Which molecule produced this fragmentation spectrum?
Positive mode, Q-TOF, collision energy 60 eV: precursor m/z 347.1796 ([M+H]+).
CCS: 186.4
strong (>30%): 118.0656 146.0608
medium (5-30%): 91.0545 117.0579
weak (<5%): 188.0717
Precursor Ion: C19H27N2O2S+
Fragments: 188.0717 C11H10NO2+; 146.0608 C9H8NO+; 118.0656 C8H8N+; 117.0579 C8H7N+; 91.0545 C7H7+
Diagnostic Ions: 91.0545 = benzyl/tropylium
Formula: C19H26N2O2S
Rdbe: 8
Smiles: O=C(C)N1CCc2cc(C(=O)N3CCCCC(SCC)C3)ccc21
Name: 1-{5-[3-(ethylsulfanyl)azepane-1-carbonyl]-2,3-dihydro-1H-indol-1-yl}ethan-1-one
